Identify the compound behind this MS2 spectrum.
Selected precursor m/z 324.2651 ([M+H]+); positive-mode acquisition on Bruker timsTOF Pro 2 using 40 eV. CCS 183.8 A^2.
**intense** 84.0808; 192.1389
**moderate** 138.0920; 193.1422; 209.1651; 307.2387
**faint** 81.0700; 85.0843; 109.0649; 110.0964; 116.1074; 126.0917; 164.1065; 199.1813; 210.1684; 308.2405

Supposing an [M+H]+ ion, M works out to 324.2651 - 1.0073 = 323.2578 Da.
Got 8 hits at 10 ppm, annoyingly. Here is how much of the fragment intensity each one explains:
C18H33N3O2 +1.7 ppm, 89%
C13H34ClN7 +4.3 ppm, 52%
C11H30FN9O +6.5 ppm, 80%
Formula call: C18H33N3O2 | +1.7 ppm | RDBE 4
Product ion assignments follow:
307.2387 C18H31N2O2+, loss of ammonia (H3N)
209.1651 C12H21N2O+, loss of C6H13NO
192.1389 C12H18NO+, loss of C6H16N2O
138.0920 C8H12NO+, loss of C10H22N2O
126.0917 C7H12NO+, loss of C11H22N2O
109.0649 C7H9O+, loss of C11H25N3O
84.0808 C5H10N+, loss of C13H24N2O2
Fragment-to-structure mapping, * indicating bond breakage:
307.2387 *C1CCCC(C(=O)N2CCCC2CN2CC(C)OC(C)C2)C1
209.1651 *CC1CCCN1C(=O)C1CCCC(N)C1
192.1389 *CC1CCCN1C(=O)C1CCCC(*)C1
126.0917 *C(=O)C1CCCC(N)C1
Formula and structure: C18H33N3O2; CC1CN(CC2CCCN2C(=O)C2CCCC(N)C2)CC(C)O1
